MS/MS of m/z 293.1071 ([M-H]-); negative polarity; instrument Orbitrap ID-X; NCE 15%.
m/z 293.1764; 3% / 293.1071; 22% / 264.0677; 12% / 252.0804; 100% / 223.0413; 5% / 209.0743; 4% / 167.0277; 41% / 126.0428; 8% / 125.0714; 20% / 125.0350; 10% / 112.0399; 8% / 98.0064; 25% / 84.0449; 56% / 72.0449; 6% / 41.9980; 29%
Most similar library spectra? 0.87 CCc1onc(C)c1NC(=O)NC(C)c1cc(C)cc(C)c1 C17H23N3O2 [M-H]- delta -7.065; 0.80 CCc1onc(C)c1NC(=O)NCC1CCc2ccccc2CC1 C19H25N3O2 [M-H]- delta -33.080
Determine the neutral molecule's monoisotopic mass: 294.1150
Candidate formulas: C11H20FN2O4P (-0.3 ppm), C8H18F4N4OS (+2.1 ppm), C12H22O6S (+2.3 ppm), C13H18N4O2S (-2.3 ppm), C14H24Cl2O2 (-3.3 ppm); 15 CHNOPSFCl formulas within 5 ppm
Predicted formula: C13H18N4O2S
Annotate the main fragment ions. 167.0277 C7H7N2OS-, 125.0714 C6H9N2O-, 98.0064 C4H4NS-, 84.0449 C4H6NO-, 41.9980 CNO-
Any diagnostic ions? 41.9980 = cyanate
Which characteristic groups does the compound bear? urea; thiazole
Write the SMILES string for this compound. C(=O)(Nc1c(C)noc1CC)NC(C)c1ncc(C)s1
